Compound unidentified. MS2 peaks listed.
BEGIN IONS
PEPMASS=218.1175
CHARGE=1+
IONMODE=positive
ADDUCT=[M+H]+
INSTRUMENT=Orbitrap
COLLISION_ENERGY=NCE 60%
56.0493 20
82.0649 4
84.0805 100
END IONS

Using [M+H]+, the arithmetic 218.1175 - 1.0073 gives 217.1102 Da for M.
Of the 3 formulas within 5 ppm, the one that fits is C13H15NO2 (-0.3 ppm, RDBE 7).
Identify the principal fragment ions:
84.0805 C5H10N+, loss of C8H6O2; tetrahydropyridinium (piperidine type)
82.0649 C5H8N+, loss of C8H8O2
56.0493 C3H6N+, loss of C10H10O2
The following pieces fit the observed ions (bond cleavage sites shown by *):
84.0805 *C1CCCCN1*
82.0649 *C1CCCCN1*
NP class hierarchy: Alkaloids / Lysine alkaloids / Quinolizidine alkaloids
Known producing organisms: Flueggea suffruticosa, Flueggea virosa, Margaritaria indica, Margaritaria discoidea
Note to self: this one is O=C1C=C2C=CC3CC2(O1)C1CCCCN31, C13H15NO2.
